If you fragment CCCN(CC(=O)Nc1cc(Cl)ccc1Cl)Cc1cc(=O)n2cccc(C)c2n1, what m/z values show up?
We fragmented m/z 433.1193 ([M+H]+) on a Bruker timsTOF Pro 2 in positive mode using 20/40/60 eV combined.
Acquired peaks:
strong (>30%): 145.0767 173.0717 244.1451 433.1203
medium (5-30%): 92.0499 109.0766 136.0764 175.0865
Collision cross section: 202.6
